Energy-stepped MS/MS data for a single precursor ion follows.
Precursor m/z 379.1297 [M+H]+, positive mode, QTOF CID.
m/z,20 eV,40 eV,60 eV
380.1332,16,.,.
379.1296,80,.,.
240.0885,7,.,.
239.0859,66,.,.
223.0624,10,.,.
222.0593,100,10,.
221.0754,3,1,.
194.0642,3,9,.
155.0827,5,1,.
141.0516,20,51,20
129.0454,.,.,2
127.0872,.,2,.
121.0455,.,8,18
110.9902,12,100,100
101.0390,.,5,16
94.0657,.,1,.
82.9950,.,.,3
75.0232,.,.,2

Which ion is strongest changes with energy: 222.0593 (C11H12NO2S+) at the low end, 110.9902 (C5H3OS+) at the high end.
Question: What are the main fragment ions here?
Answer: 222.0593 C11H12NO2S+; 141.0516 C8H7F2+; 110.9902 C5H3OS+; 101.0390 C8H5+
Question: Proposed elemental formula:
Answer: C19H20F2N2O2S
Question: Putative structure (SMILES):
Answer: CC(NC(=O)C1CCCN(C(=O)c2cccs2)C1)c1ccc(F)cc1F
